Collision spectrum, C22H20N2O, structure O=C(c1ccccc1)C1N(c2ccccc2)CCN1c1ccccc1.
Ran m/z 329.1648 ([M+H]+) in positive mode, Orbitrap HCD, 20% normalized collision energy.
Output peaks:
n,Mass,relative abundance,Ion
1,224.107,100,C15H14NO+
2,236.107,93,C16H14NO+
3,120.081,43,C8H10N+
4,218.097,32,C16H12N+
5,329.165,25,C22H21N2O+
6,251.118,22,C16H15N2O+
7,118.065,20,C8H8N+
8,311.155,12,C22H19N2+
9,194.096,10,C14H12N+
10,208.112,8,C15H14N+
11,105.033,6,C7H5O+
12,210.091,5,C14H12NO+
13,193.089,3,C14H11N+
14,223.123,2,C15H15N2+
